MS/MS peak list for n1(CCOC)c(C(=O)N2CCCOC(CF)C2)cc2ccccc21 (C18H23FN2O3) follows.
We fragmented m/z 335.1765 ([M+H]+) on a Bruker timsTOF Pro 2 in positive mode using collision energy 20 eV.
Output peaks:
major [above 30% of base peak] | 202.087 160.077 335.177
moderate [5-30%] | 303.151
minor [below 5%] | 170.060 174.092 84.045 268.058
